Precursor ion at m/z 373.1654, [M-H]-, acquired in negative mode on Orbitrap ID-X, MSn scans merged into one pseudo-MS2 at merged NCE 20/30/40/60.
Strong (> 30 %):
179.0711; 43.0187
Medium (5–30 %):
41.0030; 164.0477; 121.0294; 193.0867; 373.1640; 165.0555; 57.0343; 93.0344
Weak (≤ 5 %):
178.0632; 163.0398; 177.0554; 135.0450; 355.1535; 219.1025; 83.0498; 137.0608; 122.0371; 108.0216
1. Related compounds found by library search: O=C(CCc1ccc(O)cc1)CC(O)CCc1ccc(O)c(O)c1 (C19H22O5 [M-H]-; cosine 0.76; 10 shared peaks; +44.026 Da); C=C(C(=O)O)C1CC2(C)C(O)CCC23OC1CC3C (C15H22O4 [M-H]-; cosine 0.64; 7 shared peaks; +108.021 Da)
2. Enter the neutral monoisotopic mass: 374.1729
3. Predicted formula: C21H26O6
4. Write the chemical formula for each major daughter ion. 179.0711 C10H11O3-; 43.0187 C2H3O-; 41.0030 C2HO-
5. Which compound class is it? Diarylheptanoids / Linear diarylheptanoids
6. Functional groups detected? ketone, phenol, alcohol, methoxy, benzene ring
7. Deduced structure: C(C(=O)CCc1ccc(O)c(OC)c1)C(O)CCc1ccc(O)c(OC)c1
8. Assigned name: (5S)-5-hydroxy-1,7-bis(4-hydroxy-3-methoxyphenyl)heptan-3-one
9. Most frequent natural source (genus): Zingiber
